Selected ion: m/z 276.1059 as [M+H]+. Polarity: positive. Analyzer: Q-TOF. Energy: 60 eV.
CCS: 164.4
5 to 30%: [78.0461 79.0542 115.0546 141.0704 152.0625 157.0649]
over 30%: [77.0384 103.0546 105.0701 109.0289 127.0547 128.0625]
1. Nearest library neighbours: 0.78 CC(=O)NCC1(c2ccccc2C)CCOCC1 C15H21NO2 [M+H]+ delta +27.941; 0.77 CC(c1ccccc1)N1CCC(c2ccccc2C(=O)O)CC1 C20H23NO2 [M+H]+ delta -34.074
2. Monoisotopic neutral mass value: 275.0980
3. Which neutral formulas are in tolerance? C15H17NO2S (+2.3 ppm), C9H19F2NO4S (-6.0 ppm), C9H17ClF3N3O (-9.5 ppm); 25 CHNOPSFCl formulas within 10 ppm
4. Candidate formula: C15H17NO2S
5. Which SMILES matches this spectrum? CSCc1cccc(CNC(=O)c2ccoc2C)c1
